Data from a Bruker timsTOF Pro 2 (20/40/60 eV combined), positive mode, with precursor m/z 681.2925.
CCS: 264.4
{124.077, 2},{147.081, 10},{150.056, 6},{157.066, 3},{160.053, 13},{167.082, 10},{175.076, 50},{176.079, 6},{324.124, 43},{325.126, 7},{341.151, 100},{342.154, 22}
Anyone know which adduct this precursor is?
[2M+H]+
Elemental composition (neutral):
C19H20N2O4
Structural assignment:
COc1ccc(C2CC2C(=O)Nc2cc(C(N)=O)ccc2OC)cc1
